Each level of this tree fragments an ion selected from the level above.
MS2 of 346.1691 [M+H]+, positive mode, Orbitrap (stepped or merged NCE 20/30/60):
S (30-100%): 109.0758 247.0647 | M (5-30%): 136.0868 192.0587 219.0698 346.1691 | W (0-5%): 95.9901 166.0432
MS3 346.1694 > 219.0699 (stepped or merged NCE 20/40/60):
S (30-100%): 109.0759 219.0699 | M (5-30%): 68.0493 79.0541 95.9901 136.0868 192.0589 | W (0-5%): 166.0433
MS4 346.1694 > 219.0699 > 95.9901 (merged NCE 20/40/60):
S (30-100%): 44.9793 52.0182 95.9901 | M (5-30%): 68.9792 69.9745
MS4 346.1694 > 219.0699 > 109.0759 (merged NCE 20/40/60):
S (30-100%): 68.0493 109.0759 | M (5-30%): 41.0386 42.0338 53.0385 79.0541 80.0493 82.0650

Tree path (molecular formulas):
C17H24N5OS+ -(C7H13NO)-> C10H11N4S+ -(C6H9N3)-> C4H2NS+
1. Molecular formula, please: C17H23N5OS
2. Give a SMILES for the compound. Cc1cc(C)n(-c2cc(SCC(=O)NC3CCCCC3)ncn2)n1
